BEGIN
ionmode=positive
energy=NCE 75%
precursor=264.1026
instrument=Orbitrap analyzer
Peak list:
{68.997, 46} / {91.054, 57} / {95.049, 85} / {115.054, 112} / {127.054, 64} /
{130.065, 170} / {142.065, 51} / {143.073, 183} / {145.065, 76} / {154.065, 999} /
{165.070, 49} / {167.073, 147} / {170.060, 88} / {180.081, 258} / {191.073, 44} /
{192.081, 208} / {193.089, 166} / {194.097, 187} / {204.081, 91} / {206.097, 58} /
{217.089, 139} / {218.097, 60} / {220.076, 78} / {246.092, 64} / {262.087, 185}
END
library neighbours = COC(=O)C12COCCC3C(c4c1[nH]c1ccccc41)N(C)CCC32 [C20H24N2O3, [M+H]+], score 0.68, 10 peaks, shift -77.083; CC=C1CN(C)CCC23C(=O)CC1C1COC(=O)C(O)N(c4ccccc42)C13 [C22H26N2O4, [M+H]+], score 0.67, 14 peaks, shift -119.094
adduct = [M+H]+
formula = C17H13NO2
rdbe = 12
smiles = Oc1cc(O)cc(C=Cc2ccnc3ccccc23)c1
name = RV01
